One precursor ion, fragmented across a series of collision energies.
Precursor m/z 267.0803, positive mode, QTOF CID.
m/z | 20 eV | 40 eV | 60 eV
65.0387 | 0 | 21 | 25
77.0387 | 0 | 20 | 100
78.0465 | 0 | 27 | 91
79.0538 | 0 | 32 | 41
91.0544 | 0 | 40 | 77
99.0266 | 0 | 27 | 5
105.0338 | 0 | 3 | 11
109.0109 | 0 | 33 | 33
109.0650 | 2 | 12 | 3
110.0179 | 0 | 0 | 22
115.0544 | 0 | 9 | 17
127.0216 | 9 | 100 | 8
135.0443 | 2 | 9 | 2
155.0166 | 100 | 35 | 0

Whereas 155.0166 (C7H7O2S+) is the most intense fragment under gentle conditions, 77.0387 (C6H5+) prevails under harsh ones.
adduct	[M+H]+
fragments	155.0166 C7H7O2S+; 127.0216 C6H7OS+; 115.0544 C9H7+; 110.0179 C6H6S+; 109.0650 C7H9O+; 109.0109 C6H5S+; 105.0338 C7H5O+; 91.0544 C7H7+
formula	C12H14N2O3S
name	1-(2-ethoxy-5-methylbenzenesulfonyl)-1H-imidazole
smiles	O(CC)c1ccc(C)cc1S(=O)(=O)n1ccnc1
